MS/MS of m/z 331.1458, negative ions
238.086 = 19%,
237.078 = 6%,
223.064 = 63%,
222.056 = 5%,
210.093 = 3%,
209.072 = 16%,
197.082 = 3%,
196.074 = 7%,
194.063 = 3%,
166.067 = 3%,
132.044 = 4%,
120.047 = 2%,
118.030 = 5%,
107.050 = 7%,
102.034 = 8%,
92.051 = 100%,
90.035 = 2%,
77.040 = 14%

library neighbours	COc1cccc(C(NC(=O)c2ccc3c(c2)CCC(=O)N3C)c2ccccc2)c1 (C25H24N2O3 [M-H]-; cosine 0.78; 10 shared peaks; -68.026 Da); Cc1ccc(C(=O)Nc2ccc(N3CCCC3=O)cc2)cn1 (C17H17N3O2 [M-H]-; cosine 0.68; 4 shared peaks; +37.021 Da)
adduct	[M-H]-
candidate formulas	C12H22FN6O2P (+1.5 ppm), C21H20N2O2 (+1.8 ppm), C17H26ClFO3 (-7.1 ppm), C17H16N8 (+9.9 ppm); 51 CHNOPSFCl formulas within 10 ppm
formula	C21H20N2O2
fragments	238.086 C15H12NO2-; 237.078 C15H11NO2-; 223.064 C14H9NO2-; 209.072 C13H9N2O-; 107.050 C7H7O-; 102.034 C7H4N-; 92.051 C6H6N-; 77.040 C6H5-
groups	amide; methoxy; aniline nitrogen; benzene ring
smiles	COc1cccc(CNc2ccccc2C(=O)Nc2ccccc2)c1
instrument	Bruker timsTOF Pro 2
collision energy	40 eV
ccs	179.8
